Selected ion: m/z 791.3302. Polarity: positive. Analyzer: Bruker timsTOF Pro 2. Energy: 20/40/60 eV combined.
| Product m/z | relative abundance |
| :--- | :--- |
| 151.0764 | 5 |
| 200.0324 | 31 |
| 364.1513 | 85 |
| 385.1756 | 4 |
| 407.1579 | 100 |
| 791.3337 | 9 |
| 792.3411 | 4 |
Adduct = [2M+Na]+
Formula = C21H24N2O5
Smiles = COc1ccc(CN2C(=O)NC3CC2(C)Oc2c(OC)cccc23)c(OC)c1
